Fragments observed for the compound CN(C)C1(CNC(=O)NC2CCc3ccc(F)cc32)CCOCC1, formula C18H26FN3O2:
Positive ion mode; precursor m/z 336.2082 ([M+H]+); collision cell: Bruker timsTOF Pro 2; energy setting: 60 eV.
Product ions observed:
strong (>30%): 135.0607 [C9H8F+] 115.0544 [C9H7+]
medium (5-30%): 133.0450 [C9H6F+] 109.0449 [C7H6F+] 97.0649 [C6H9O+] 96.0808 [C6H10N+] 84.0806 [C5H10N+] 79.0540 [C6H7+] 77.0381 [C6H5+]
weak (<5%): 81.0571 [C5H7N+] 69.0696 [C5H9+] 67.0538 [C5H7+]
Ion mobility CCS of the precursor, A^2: 178.6
